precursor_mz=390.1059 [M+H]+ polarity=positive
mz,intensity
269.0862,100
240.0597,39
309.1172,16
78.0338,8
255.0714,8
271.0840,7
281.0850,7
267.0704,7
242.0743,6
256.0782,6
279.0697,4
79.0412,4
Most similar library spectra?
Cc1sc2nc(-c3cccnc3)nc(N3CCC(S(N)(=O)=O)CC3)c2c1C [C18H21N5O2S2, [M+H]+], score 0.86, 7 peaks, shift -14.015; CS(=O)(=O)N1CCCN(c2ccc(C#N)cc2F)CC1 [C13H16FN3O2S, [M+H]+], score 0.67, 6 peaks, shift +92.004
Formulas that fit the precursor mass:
C9H21ClFN9OS2 (+0.8 ppm), C17H19N5O2S2 (+1.6 ppm), C20H18F2NO3P (-1.6 ppm), C22H16FN3OS (-3.1 ppm), C12H11F4N9O2 (+3.7 ppm); 156 CHNOPSFCl formulas within 10 ppm
Molecular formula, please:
C17H19N5O2S2
Fragmentation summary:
309.1172 C17H17N4S+; 281.0850 C15H13N4S+; 279.0697 C15H11N4S+; 269.0862 C14H13N4S+; 267.0704 C14H11N4S+; 255.0714 C13H11N4S+; 240.0597 C13H10N3S+; 78.0338 C5H4N+
Connectivity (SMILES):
N1(c2nc(-c3cccnc3)nc3sc(C)c(C)c23)CCC(S(N)(=O)=O)C1
Compound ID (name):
1-[5,6-dimethyl-2-(pyridin-3-yl)thieno[2,3-d]pyrimidin-4-yl]pyrrolidine-3-sulfonamide
Instrument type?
Bruker timsTOF Pro 2
Collision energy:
60 eV
Collision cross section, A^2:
188.1
